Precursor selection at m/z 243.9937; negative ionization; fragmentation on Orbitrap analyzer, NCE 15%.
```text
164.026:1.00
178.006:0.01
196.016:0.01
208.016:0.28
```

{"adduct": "[M+Cl]-", "candidate_formulas": "C10H8ClNO2 (-0.3 ppm), C8H4FN3O3 (+3.0 ppm), C5H9Cl2N5 (+3.8 ppm); 7 CHNOPSFCl formulas within 5 ppm", "formula": "C10H8ClNO2", "smiles": "O=C(O)Cc1cc2cc(Cl)ccc2[nH]1"}
